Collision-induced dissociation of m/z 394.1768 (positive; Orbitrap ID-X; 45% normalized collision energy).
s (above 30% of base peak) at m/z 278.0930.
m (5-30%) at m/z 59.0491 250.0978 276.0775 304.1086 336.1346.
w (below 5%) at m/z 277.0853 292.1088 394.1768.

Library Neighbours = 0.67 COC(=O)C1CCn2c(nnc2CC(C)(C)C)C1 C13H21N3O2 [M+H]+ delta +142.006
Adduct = [M+H]+
Neutral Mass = 393.1689
Candidate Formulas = C17H26F3N3O2S (-0.7 ppm), C22H23N3O4 (+1.7 ppm), C14H24F5N3O4 (+2.1 ppm), C19H30ClF2NOS (-2.4 ppm), C13H28N7O3PS (-4.3 ppm); 46 CHNOPSFCl formulas within 5 ppm
Formula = C22H23N3O4
Fragments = 336.1346 C19H18N3O3+, 304.1086 C18H14N3O2+, 278.0930 C16H12N3O2+
Name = Erlotinib
Smiles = c12cc(OCCOC)c(OCCOC)cc1c(Nc1cccc(C#C)c1)ncn2
